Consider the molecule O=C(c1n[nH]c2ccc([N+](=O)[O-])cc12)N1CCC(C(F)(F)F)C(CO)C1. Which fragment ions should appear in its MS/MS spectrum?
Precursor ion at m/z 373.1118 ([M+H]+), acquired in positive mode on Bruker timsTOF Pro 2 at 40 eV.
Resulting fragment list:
m/z 144.0319; intensity 30.1
m/z 166.0841; intensity 24.6
m/z 184.0939; intensity 11.5
m/z 190.0250; intensity 100.0
Collision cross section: 180.9
